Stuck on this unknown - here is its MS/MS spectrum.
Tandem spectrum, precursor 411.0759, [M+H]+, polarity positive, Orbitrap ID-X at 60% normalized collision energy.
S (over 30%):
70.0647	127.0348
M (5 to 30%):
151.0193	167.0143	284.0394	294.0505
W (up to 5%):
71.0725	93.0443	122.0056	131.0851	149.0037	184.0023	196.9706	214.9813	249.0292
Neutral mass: 410.0683
Elemental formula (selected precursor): C17H17F2N4O2S2+
Main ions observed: 127.0348 C7H5F2+, 70.0647 C4H8N+
Label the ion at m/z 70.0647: C4H8N+
Loss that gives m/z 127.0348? C10H12N4O2S2
Diagnostic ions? 70.0647 = pyrrolinium (proline/pyrrolidine immonium)
What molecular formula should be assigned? C17H16F2N4O2S2
Total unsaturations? 11
Q: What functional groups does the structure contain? sulfonamide; thioether; benzene ring; pyridine; pyrrolidine; aryl fluoride
Structure, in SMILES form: O=S(=O)(c1cccn2c(SCc3cc(F)cc(F)c3)nnc12)N1CCCC1
Compound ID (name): 1-[(3-{[(3,5-DIFLUOROPHENYL)METHYL]SULFANYL}-[1,2,4]TRIAZOLO[4,3-A]PYRIDIN-8-YL)SULFONYL]PYRROLIDINE
